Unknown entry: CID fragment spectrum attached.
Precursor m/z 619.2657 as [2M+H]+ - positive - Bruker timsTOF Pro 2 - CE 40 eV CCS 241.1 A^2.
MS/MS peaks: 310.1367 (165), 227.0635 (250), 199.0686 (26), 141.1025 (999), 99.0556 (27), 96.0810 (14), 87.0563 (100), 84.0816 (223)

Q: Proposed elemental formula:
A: C15H17F2N3O2
Q: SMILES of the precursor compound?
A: O=C1CN(C(=O)NCc2cc(F)ccc2F)CN1CC1CC1
